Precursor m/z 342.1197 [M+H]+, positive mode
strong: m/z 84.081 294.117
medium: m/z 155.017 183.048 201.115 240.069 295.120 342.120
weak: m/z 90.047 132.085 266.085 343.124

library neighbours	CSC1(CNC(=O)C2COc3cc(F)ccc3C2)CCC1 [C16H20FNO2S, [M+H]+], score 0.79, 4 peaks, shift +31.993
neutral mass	341.1119
formula	C16H23NO3S2
fragments	294.117 C15H20NO3S+; 240.069 C11H14NO3S+; 201.115 C13H15NO+; 183.048 C9H11O2S+; 84.081 C5H10N+
rdbe	6
smiles	CCS(=O)(=O)c1cccc(CC(=O)N2CCCC2CSC)c1
instrument	Bruker timsTOF Pro 2
collision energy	stepped 20/40/60 eV
ccs	175.2
